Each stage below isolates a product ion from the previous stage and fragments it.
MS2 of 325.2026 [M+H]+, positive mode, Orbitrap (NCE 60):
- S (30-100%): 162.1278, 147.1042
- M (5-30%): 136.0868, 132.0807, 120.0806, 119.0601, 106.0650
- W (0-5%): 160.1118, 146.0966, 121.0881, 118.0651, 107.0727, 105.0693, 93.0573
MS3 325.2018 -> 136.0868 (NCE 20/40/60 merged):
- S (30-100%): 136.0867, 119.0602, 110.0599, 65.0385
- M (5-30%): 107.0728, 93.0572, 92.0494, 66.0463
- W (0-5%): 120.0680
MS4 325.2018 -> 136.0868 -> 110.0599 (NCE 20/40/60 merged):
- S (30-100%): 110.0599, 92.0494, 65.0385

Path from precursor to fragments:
C19H25N4O+ -(C12H15NO)-> C7H10N3+
Formula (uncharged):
C19H24N4O
Structure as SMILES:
CCC(Nc1ccc(C)cc1C)C(=O)NN=Cc1cccc(C)n1
